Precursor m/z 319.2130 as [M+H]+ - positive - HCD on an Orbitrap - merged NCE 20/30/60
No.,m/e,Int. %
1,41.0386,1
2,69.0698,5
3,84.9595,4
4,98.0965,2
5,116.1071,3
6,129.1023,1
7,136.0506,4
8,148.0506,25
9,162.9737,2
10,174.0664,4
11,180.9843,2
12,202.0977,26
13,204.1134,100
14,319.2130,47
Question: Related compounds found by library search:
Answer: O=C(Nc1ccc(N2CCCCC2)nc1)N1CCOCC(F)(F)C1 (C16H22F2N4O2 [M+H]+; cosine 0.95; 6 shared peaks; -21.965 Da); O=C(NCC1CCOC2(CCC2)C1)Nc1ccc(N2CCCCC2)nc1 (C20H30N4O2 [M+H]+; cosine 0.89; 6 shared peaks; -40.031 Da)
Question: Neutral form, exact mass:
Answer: 318.2056
Question: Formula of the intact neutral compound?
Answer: C17H26N4O2
Question: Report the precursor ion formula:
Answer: C17H27N4O2+
Question: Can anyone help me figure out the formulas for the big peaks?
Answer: 204.1134 C11H14N3O+, 202.0977 C11H12N3O+, 174.0664 C9H8N3O+, 148.0506 C7H6N3O+, 136.0506 C6H6N3O+, 116.1071 C6H14NO+, 69.0698 C5H9+
Question: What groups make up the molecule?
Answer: alcohol; urea; pyridine; piperidine; pyrrolidine
Question: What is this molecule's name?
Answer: 3-ethyl-3-hydroxy-N-[6-(piperidin-1-yl)pyridin-3-yl]pyrrolidine-1-carboxamide
Question: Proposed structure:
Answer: C1(O)(CC)CCN(C(=O)Nc2ccc(N3CCCCC3)nc2)C1
